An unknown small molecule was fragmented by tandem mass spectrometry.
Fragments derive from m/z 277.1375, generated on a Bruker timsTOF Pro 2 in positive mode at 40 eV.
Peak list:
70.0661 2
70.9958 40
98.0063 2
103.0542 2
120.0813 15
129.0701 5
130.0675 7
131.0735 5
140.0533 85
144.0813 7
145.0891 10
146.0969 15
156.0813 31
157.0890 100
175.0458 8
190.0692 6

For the [M+H]+ case the neutral comes to 277.1375 - 1.0073 = 276.1302 Da.
My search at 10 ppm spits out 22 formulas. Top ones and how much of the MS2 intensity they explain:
C12H21FN2O2S -2.0 ppm, 30%
C15H20N2OS +2.1 ppm, 86%
C10H15F3N6 -2.9 ppm, 54%
C8H17FN8S +7.7 ppm, 86%
C6H19F2N6O2P +9.8 ppm, 23%
C15H20N2OS or C8H17FN8S? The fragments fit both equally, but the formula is C15H20N2OS (+2.1 ppm, RDBE 7).
Proposed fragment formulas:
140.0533 C7H10NS+, loss of C8H11NO
131.0735 C9H9N+, loss of C6H12NOS
120.0813 C8H10N+, loss of C7H11NOS
Record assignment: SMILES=Cc1ccc(CO)cc1NCc1csc(C(C)C)n1; formula=C15H20N2OS
